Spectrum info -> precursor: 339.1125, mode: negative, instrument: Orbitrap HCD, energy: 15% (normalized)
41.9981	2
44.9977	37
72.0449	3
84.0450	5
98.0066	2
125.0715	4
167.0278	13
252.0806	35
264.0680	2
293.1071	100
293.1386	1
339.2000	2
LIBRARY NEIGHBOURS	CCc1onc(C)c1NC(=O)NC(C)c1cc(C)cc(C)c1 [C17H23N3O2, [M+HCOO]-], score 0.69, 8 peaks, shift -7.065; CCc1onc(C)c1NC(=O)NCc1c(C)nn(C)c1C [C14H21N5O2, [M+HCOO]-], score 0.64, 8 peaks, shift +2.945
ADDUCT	[M+HCOO]-
FORMULA	C13H18N4O2S
FRAGMENTS	293.1071 C13H17N4O2S-, 167.0278 C7H7N2OS-, 84.0450 C4H6NO-
RDBE	7
SMILES	CCc1onc(C)c1NC(=O)NC(C)c1ncc(C)s1
